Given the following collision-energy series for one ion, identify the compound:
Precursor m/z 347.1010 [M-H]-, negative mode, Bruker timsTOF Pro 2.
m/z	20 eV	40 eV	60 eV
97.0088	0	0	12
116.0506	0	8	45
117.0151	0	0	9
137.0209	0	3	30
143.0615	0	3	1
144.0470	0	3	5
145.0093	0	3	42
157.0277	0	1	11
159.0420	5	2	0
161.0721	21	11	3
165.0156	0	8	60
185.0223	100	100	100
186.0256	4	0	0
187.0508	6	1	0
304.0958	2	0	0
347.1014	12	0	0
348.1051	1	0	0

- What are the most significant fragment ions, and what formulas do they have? 185.0223 C9H4F3O-; 165.0156 C9H3F2O-; 161.0721 C9H9N2O-; 157.0277 C8H4F3-; 145.0093 C9H2FO-; 137.0209 C8H3F2-; 116.0506 C8H6N-; 97.0088 C8H-
- Anyone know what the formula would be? C18H15F3N2O2
- Compound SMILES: c12ccccc1N(C(=O)Cc1ccc(C(F)(F)F)cc1)C(C(N)=O)C2
